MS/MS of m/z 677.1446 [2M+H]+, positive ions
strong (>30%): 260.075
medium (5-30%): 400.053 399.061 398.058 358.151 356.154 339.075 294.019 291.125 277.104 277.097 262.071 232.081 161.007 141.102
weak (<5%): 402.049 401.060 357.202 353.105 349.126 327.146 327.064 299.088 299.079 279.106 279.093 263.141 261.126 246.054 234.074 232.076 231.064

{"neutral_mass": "338.0685", "formula": "C13H14N4O5S", "smiles": "Cc1nc(Cn2c(=O)oc3cc(S(=O)(=O)N(C)C)ccc32)no1", "instrument": "Bruker timsTOF Pro 2", "collision_energy": "40 eV", "ccs": "244.4"}
